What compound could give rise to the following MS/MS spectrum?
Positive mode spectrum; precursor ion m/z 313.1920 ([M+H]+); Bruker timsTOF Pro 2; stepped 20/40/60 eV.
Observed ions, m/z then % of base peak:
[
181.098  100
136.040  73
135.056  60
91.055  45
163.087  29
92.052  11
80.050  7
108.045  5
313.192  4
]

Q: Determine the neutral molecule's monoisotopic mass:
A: 312.1838
Q: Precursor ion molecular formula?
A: C19H25N2O2+
Q: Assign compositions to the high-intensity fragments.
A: 181.098 C9H13N2O2+, 163.087 C9H11N2O+, 136.040 C7H6NO2+, 135.056 C7H7N2O+, 91.055 C7H7+
Q: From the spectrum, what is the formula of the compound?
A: C19H24N2O2
Q: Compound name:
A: N-ethyl-6-methyl-4-oxo-N-(1-phenylbutan-2-yl)-1,4-dihydropyridine-3-carboxamide
Q: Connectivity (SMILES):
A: O=C(c1c[nH]c(C)cc1=O)N(CC)C(CC)Cc1ccccc1
